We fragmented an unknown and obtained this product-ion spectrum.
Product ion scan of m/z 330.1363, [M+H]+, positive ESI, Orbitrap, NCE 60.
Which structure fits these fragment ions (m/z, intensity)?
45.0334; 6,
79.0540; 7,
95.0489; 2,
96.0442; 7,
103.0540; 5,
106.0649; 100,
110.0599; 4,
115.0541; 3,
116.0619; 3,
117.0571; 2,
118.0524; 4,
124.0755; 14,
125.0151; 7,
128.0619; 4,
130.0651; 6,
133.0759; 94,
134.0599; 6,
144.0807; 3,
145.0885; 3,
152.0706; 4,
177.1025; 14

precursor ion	C18H21ClN3O+
formula	C18H20ClN3O
groups	amide; secondary amine; benzene ring; pyridine; piperazine; aryl chloride
smiles	c1(C(=O)N2CCNCC2c2cccc(Cl)c2)ncccc1CC
